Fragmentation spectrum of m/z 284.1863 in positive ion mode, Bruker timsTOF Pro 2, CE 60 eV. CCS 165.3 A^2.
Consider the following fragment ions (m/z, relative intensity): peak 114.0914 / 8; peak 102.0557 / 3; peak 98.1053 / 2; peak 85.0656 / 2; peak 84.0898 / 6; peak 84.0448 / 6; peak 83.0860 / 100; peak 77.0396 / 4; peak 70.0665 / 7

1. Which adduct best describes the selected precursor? [M+H]+
2. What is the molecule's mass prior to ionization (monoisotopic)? 283.1784
3. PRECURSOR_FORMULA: C15H26NO4+
4. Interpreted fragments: 114.0914 C6H12NO+, 83.0860 C6H11+, 70.0665 C4H8N+
5. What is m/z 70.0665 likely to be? C4H8N+
6. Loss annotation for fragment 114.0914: C9H14O3
7. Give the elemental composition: C15H25NO4
8. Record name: 3-[1-cyclohexyl-N-(oxan-4-yl)formamido]propanoic acid
9. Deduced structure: O=C(O)CCN(C(=O)C1CCCCC1)C1CCOCC1
